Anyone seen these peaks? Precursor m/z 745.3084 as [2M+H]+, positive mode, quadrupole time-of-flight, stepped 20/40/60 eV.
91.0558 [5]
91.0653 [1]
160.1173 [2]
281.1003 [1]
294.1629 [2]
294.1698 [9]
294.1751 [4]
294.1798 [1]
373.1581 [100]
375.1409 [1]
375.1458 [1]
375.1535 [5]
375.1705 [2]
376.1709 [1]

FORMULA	C20H24N2O3S
PRECURSOR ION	C40H49N4O6S2+
DIAGNOSTIC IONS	91.0558 = benzyl/tropylium
GROUPS	amide, sulfone, tertiary amine, benzene ring, pyrrolidine
SMILES	CS(=O)(=O)Cc1ccc(C(=O)NC2CCN(Cc3ccccc3)C2)cc1
